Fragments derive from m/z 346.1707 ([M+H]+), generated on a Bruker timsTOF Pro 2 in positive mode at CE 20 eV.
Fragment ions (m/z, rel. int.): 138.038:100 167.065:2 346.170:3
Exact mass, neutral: 345.1623. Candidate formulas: C14H30ClFNO3P (-0.5 ppm), C16H28ClN3OS (-2.1 ppm), C17H23N5OS (+3.2 ppm), C13H29ClFN3O2S (-5.4 ppm), C11H23ClF3N7 (-6.2 ppm); 45 CHNOPSFCl formulas within 10 ppm. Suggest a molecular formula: C17H23N5OS. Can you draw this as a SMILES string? CN1C(=O)CC(CNCc2cnc(C3CC3)s2)C1c1cnn(C)c1.
